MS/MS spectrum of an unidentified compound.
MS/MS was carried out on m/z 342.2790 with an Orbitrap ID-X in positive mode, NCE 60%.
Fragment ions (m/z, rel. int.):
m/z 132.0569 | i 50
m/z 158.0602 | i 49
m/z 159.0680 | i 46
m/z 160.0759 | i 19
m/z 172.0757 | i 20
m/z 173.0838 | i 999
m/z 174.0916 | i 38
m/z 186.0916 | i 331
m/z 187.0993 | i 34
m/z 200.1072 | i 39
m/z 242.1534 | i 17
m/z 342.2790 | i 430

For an [M+H]+ ion, the uncharged species has mass 342.2790 - 1.0073 = 341.2717 Da.
Accurate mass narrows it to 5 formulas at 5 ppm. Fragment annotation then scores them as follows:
C23H35NO -0.4 ppm, 99%
C13H33F2N7O +0.8 ppm, 1%
C18H35F4N +3.4 ppm, 1%
C20H36FNO2 -3.8 ppm, 0%
C16H32FN7 +4.1 ppm, 0%
The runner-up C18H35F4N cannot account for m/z 173.0838, which C23H35NO explains as C11H11NO+.
Formula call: C23H35NO | -0.4 ppm | RDBE 7
Breaking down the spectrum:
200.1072 C13H14NO+, loss of C10H22
186.0916 C12H12NO+, loss of C11H24
173.0838 C11H11NO+, loss of C12H25
159.0680 C10H9NO+, loss of C13H27
158.0602 C10H8NO+, loss of C13H28
Bond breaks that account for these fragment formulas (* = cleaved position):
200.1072 *CCCc1cc(=O)c2ccccc2n1C
186.0916 *CCc1cc(=O)c2ccccc2n1C
173.0838 *Cc1cc(=O)c2ccccc2n1C
159.0680 *c1cc(=O)c2ccccc2n1C
Final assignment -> Dihydroevocarpine, C23H35NO, c1ccc2c(c1)c(=O)cc(CCCCCCCCCCCCC)n2C
